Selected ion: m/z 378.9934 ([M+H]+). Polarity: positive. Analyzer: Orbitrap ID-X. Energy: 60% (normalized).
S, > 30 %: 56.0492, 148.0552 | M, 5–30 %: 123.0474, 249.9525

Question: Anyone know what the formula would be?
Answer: C12H12FIN2O3
Question: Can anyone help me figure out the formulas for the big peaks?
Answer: 249.9525 C7H6FIN+, 148.0552 C9H7FN+, 56.0492 C3H6N+
Question: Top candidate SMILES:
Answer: CC(=O)NCC1CN(c2ccc(I)c(F)c2)C(=O)O1
